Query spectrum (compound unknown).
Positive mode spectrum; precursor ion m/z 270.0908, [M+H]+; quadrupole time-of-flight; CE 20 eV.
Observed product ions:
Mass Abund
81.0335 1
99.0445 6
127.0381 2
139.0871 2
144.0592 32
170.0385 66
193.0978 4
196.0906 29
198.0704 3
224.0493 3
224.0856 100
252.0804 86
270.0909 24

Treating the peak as [M+H]+ leaves a neutral of 270.0908 - 1.0073 = 269.0835 Da.
There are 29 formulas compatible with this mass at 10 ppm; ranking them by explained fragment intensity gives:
C11H15N3O3S +0.4 ppm, 100%
C10H17ClFNO4 +1.9 ppm, 87%
C9H17FNO5P +2.5 ppm, 67%
C9H14F3N3OS +9.5 ppm, 40%
C11H15N3O3S (+0.4 ppm, RDBE 6) gives the best fit to the product ions.
Reading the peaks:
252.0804 C11H14N3O2S+, loss of water (H2O)
224.0856 C10H14N3OS+, loss of formic acid (or H2O + CO) (CH2O2)
198.0704 C8H12N3OS+, loss of C3H4O2
196.0906 C9H14N3S+, loss of C2H2O3
170.0385 C6H8N3OS+, loss of C5H8O2
144.0592 C5H10N3S+, loss of C6H6O3
99.0445 C5H7O2+, loss of C6H9N3OS
Substructures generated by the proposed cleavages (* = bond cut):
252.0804 *C(=O)C1CCC1C(=O)Nc1nnc(CCC)s1
224.0856 *C1CCC1C(=O)Nc1nnc(CCC)s1
198.0704 *CC(*)C(=O)Nc1nnc(CCC)s1
170.0385 *C(=O)Nc1nnc(CCC)s1
Compound: rac-(1R,2R)-2-[(5-propyl-1,3,4-thiadiazol-2-yl)carbamoyl]cyclobutane-1-carboxylic acid. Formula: C11H15N3O3S. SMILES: CCCc1nnc(NC(=O)C2CCC2C(=O)O)s1.
